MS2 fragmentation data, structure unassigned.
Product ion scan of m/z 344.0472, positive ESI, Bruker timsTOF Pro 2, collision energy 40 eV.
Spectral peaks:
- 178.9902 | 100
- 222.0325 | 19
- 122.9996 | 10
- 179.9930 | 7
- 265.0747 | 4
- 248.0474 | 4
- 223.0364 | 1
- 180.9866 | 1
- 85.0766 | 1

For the [M+H]+ case the neutral comes to 344.0472 - 1.0073 = 343.0399 Da.
Within 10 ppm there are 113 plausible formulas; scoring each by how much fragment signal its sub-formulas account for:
C13H14ClN3O4S +1.7 ppm, 100%
C12H14N3O5PS +2.2 ppm, 100%
C11H13N5O4S2 -2.8 ppm, 99%
Explained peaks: C13H14ClN3O4S ties C12H14N3O5PS. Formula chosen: C13H14ClN3O4S (+1.7 ppm, RDBE 8).
Observed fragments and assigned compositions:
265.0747 C13H14ClN2O2+, loss of HNO2S
248.0474 C13H11ClNO2+, loss of H4N2O2S
178.9902 C9H4ClO2+, loss of C4H11N3O2S
122.9996 C7H4Cl+, loss of C6H11N3O4S
Putative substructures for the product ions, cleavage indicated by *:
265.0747 *N1CCN(C(=O)c2cc3cc(Cl)ccc3o2)CC1
248.0474 *CCN(CC*)C(=O)c1cc2cc(Cl)ccc2o1
178.9902 *C(=O)c1cc2cc(Cl)ccc2o1
Answer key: 4-(5-chloro-1-benzofuran-2-carbonyl)piperazine-1-sulfonamide (C13H14ClN3O4S); SMILES NS(=O)(=O)N1CCN(C(=O)c2cc3cc(Cl)ccc3o2)CC1
